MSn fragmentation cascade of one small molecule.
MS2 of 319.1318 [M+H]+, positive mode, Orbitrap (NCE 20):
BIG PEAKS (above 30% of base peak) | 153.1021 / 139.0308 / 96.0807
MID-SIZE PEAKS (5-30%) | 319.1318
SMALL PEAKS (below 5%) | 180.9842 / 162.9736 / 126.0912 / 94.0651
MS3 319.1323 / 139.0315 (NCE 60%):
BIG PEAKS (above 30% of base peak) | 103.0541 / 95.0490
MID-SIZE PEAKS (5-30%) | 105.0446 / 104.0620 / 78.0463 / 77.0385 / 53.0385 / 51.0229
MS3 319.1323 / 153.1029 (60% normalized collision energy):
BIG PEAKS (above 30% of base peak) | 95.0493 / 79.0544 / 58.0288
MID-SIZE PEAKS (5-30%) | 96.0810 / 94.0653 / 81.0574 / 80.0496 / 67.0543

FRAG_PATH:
C16H20ClN4O+, minus C8H12N4O gives C8H8Cl+
{"formula": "C16H19ClN4O", "smiles": "CC(c1ccc(Cl)cc1)N(C)C(=O)C1CCc2n[nH]nc2C1"}
